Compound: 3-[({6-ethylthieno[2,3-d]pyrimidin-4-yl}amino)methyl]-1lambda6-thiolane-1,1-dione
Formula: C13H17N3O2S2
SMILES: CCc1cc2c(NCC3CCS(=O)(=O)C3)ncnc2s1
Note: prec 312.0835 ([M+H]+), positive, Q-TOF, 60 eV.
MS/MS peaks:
137.017 999
152.041 348
163.033 267
164.031 448
165.037 324
180.059 228
204.060 209
220.091 544
